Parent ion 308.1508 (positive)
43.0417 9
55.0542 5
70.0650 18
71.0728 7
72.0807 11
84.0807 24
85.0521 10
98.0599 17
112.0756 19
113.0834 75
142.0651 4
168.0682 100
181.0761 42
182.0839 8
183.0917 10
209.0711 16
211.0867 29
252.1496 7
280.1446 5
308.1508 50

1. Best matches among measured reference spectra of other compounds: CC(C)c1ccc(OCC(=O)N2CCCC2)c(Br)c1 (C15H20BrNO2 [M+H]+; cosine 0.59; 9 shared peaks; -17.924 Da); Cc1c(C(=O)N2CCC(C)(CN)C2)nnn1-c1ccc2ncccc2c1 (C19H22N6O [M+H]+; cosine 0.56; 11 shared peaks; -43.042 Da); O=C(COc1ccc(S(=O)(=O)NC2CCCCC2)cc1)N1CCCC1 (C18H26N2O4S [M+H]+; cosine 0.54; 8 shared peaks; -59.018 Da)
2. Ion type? [M+H]+
3. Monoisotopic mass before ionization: 307.1433
4. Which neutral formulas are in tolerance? C17H17N5O (+0.7 ppm), C11H22ClF4N3 (-1.0 ppm), C13H22FNO6 (+1.3 ppm), C9H21N7O3S (+2.8 ppm), C15H22N3O2P (-4.7 ppm); 11 CHNOPSFCl formulas within 5 ppm
5. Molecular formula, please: C17H17N5O
6. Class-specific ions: 70.0650 = pyrrolinium (proline/pyrrolidine immonium)
7. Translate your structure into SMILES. O=C(Cn1cc(-c2cnc3ccccc3c2)nn1)N1CCCC1
8. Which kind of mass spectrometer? Orbitrap ID-X
9. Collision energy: NCE 30
